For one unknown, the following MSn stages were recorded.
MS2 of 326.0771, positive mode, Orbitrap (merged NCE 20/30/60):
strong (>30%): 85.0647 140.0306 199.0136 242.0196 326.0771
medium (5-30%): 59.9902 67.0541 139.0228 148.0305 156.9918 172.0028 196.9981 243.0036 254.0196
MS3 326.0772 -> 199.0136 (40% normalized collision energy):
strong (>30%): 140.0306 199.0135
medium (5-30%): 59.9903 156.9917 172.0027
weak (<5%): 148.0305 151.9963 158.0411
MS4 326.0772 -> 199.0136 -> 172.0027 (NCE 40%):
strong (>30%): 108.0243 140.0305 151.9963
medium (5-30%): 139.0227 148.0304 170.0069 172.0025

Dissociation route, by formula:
C14H14F2N3O2S+ -(C6H9NO2)-> C8H5F2N2S+ -(CHN)-> C7H4F2NS+
- Adduct: [M+H]+
- What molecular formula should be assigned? C14H13F2N3O2S
- Inferred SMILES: O=C(NCC1CCCO1)c1nnc(-c2c(F)cccc2F)s1
